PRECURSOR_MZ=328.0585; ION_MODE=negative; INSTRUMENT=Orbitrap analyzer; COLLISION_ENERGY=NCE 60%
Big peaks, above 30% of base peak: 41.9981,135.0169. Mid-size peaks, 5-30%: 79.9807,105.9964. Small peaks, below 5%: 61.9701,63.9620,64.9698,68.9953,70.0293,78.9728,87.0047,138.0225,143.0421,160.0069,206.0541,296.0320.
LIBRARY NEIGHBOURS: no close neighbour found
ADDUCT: [M-H]-
NEUTRAL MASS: 329.0657
CANDIDATE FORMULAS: C10H14F3N3O4S (+0.2 ppm), C16H7N7O2 (-1.1 ppm), C11H18F2NO4PS (-1.4 ppm), C14H17FNO3PS (+2.1 ppm), C14H16ClNO6 (-2.5 ppm); 38 CHNOPSFCl formulas within 5 ppm
FORMULA: C10H14F3N3O4S
FRAGMENTS: 160.0069 C5H6NO3S-, 138.0225 C3H8NO3S-, 135.0169 C4H2F3N2-, 105.9964 C2H4NO2S-, 79.9807 H2NO2S-, 63.9620 O2S-, 41.9981 CNO-
DIAGNOSTIC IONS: 41.9981 = cyanate
GROUPS: amide; methoxy; sulfonamide; pyrazole; trifluoromethyl
SMILES: COCCS(=O)(=O)NC(=O)C(C)n1ccc(C(F)(F)F)n1
